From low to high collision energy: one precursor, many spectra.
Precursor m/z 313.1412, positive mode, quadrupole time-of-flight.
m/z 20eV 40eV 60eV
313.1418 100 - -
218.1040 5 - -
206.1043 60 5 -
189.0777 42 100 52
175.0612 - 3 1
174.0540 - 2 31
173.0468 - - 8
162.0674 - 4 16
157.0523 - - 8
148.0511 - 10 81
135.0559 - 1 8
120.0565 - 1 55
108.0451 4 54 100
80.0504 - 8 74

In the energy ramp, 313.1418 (C15H17N6O2+) starts as the base peak and 108.0451 (C6H6NO+) ends as it.
Q: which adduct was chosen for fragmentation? [M+H]+. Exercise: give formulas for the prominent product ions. 206.1043 C9H12N5O+; 189.0777 C9H9N4O+; 120.0565 C6H6N3+; 108.0451 C6H6NO+; 80.0504 C5H6N+. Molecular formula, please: C15H16N6O2. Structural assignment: Cn1cc(-c2nn(C)cc2C(=O)NCc2ccc(O)nc2)cn1.
